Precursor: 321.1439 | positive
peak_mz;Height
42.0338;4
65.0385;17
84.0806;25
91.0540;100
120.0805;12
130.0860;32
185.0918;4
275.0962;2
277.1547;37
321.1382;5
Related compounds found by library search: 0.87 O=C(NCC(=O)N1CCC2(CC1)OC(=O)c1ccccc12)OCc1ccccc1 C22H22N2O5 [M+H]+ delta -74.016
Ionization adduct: [M+H]+
Formulas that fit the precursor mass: C9H23ClF2N6S (+1.5 ppm), C16H20N2O5 (-1.9 ppm), C12H16F4N6 (-2.0 ppm), C16H23ClF2O2 (+3.6 ppm); 23 CHNOPSFCl formulas within 5 ppm
Identify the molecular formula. C16H20N2O5
Assign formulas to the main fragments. 277.1547 C15H21N2O3+; 130.0860 C6H12NO2+; 91.0540 C7H7+
Informative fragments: 91.0540 = benzyl/tropylium
Substructure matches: carboxylic acid, amide, carbamate, benzene ring, pyrrolidine
Molecular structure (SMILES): CC1(C(=O)O)CCCN1C(=O)CNC(=O)OCc1ccccc1
MS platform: Orbitrap ID-X, MSn scans merged into one pseudo-MS2
Which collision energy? stepped or merged NCE 15/20/40/60
